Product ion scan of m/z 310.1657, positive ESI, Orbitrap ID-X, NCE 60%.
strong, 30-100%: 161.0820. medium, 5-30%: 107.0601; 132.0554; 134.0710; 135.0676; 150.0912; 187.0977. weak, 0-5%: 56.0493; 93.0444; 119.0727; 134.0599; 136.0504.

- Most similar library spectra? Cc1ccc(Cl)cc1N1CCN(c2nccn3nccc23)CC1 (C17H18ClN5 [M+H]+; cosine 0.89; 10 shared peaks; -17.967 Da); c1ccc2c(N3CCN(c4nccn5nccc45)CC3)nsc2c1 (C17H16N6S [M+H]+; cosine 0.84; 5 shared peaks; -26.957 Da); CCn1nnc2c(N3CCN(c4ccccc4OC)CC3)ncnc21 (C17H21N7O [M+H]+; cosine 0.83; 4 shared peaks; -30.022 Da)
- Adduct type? [M+H]+
- Deduce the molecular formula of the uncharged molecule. C17H19N5O
- Annotate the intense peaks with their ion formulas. 187.0977 C10H11N4+, 161.0820 C8H9N4+, 150.0912 C9H12NO+, 132.0554 C7H6N3+, 119.0727 C8H9N+
- Identify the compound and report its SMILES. COc1cccc(N2CCN(c3nccn4nccc34)CC2)c1
